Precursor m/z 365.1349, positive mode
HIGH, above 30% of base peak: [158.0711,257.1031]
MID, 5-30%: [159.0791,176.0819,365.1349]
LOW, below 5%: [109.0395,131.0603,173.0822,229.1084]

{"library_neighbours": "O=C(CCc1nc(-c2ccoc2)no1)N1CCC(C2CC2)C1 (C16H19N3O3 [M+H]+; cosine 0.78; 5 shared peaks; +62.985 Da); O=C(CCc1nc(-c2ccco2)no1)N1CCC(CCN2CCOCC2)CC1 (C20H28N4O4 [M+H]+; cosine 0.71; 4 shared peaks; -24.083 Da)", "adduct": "[M+H]+", "formula": "C18H16N6O3", "precursor_ion": "C18H17N6O3+", "smiles": "c1nccn1-c1cc(CNC(=O)CCc2nc(-c3ccco3)no2)ccn1", "instrument": "Orbitrap ID-X", "collision_energy": "NCE 30%"}
